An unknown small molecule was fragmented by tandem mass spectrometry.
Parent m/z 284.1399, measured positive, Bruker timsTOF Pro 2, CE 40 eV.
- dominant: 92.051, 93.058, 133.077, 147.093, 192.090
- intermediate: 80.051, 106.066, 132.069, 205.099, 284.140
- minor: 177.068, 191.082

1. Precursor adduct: [M+H]+
2. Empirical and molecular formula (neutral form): C16H17N3O2
3. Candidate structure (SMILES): Cc1ccc(NCc2cccnc2)cc1N1CCOC1=O
